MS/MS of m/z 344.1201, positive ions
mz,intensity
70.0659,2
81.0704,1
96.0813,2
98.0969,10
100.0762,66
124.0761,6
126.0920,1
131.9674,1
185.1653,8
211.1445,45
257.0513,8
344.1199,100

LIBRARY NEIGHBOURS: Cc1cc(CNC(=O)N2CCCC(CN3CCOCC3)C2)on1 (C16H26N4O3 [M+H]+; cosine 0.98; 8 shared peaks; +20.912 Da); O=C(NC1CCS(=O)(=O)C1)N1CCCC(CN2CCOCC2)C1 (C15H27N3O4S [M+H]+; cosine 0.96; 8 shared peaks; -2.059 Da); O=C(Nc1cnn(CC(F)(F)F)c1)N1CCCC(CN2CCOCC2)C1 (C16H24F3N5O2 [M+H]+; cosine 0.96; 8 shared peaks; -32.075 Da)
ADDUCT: [M+H]+
FORMULA: C15H22ClN3O2S
FRAGMENTS: 211.1445 C11H19N2O2+, 100.0762 C5H10NO+, 98.0969 C6H12N+
DIAGNOSTIC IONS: 100.0762 = methylene-morpholinium
RDBE: 6
SMILES: O=C(Nc1ccsc1Cl)N1CCCC(CN2CCOCC2)C1
NAME: (3R)-N-(2-chlorothiophen-3-yl)-3-[(morpholin-4-yl)methyl]piperidine-1-carboxamide
INSTRUMENT: Bruker timsTOF Pro 2
COLLISION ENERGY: 20/40/60 eV combined
